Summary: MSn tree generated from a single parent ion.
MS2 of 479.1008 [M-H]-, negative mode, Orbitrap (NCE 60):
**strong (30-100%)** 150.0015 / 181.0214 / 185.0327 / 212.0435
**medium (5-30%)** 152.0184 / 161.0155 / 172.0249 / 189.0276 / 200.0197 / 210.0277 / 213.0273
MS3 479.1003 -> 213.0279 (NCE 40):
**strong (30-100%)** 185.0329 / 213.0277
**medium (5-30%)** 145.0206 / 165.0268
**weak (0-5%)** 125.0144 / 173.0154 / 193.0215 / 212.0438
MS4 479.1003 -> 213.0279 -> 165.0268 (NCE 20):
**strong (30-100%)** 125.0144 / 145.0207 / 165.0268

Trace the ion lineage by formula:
C21H18F3N4O4S- -(C12H14N2O3S)-> C9H4F3N2O- -(CHFO)-> C8H3F2N2-
1. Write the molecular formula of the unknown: C21H19F3N4O4S
2. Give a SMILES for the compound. Cc1cc(CSc2ccccc2C(=O)NCCNc2ccc(C(F)(F)F)cc2[N+](=O)[O-])on1
